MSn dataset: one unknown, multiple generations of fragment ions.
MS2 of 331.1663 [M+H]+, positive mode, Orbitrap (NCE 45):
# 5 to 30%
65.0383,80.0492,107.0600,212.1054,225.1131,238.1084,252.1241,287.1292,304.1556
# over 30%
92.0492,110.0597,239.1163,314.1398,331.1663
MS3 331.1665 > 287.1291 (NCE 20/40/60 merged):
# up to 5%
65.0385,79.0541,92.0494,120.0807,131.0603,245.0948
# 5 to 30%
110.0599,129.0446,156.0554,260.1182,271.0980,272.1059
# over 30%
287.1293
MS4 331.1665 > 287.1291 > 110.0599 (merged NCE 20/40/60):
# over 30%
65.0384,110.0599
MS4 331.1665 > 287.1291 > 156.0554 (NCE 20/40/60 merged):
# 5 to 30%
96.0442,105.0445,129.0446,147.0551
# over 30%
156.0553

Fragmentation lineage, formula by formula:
C19H19N6+ -(CH4N2)-> C18H15N4+
- Give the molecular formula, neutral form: C19H18N6
- Report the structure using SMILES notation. Cc1ccc(-n2ncc3c(NCc4ccccn4)ncnc32)cc1C
- Identified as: 1-(3,4-dimethylphenyl)-N-(pyridin-2-ylmethyl)-1H-pyrazolo[3,4-d]pyrimidin-4-amine
